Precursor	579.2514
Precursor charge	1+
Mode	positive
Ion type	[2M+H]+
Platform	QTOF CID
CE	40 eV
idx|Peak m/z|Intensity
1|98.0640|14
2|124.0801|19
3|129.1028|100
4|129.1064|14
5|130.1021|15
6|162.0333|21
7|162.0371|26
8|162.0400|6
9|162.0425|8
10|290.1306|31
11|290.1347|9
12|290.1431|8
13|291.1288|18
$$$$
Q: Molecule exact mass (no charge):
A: 289.1227
Q: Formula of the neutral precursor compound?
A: C15H16FN3O2
Q: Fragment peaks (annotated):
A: 129.1028 C6H13N2O+
Q: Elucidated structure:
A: CNC(=O)C1CCN(C(=O)c2c[nH]c3cccc(F)c23)C1
